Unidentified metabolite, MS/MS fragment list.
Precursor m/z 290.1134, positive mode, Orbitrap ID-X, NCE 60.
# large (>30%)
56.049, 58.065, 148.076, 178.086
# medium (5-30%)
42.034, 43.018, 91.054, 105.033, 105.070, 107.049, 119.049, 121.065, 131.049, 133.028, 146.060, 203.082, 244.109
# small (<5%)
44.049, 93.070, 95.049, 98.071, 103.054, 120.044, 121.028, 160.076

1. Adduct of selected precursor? [M+H]+
2. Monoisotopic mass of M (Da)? 289.1063
3. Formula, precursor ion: C14H16N3O4+
4. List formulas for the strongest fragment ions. 148.076 C9H10NO+, 58.065 C3H8N+, 56.049 C3H6N+
5. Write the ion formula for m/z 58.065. C3H8N+
6. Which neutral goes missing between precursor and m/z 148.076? C5H6N2O3
7. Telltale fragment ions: 91.054 = benzyl/tropylium
8. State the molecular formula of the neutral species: C14H15N3O4
9. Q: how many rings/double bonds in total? 9
10. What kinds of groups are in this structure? carboxylic acid; tertiary amine; benzene ring
11. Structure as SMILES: c1ccc2c(c1)OCCN(Cc1noc(C)n1)C2C(=O)O
